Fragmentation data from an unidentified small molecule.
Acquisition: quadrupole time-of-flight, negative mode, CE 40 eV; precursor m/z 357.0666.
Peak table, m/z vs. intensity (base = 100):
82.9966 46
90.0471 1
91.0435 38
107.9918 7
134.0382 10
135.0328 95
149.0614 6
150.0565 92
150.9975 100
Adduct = [M-H]-
Neutral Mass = 358.0736
Precursor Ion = C16H13N4O4S-
Fragments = 150.9975 C6H3N2OS-; 150.0565 C8H8NO2-; 91.0435 C6H5N-; 82.9966 C4H3S-
Formula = C16H14N4O4S
Rdbe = 12
Groups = ester, methoxy, urea, benzene ring, thiophene
Smiles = s1cccc1-c1nc(CNC(=O)Nc2ccc(C(=O)OC)cc2)no1
